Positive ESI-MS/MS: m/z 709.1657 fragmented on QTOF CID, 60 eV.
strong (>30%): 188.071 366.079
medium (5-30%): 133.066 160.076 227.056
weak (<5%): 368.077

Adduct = [2M+Na]+
Formula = C18H17NO4S
Fragments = 188.071 C11H10NO2+; 160.076 C10H10NO+
Groups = sulfone; methoxy; benzene ring
Smiles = Cc1ccc(S(=O)(=O)Cc2coc(-c3ccc(OC)cc3)n2)cc1
